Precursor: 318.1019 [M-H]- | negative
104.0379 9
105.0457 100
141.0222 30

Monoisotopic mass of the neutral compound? 319.1088
Which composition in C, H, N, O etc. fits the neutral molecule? C16H18ClN3O2
Top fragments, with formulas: 141.0222 C6H6ClN2-; 105.0457 C6H5N2-; 104.0379 C6H4N2-
SMILES: Cc1nccc(NC(=O)NC(CO)Cc2ccccc2)c1Cl
MS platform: Bruker timsTOF Pro 2
CE: 60 eV
Collision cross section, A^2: 187.4
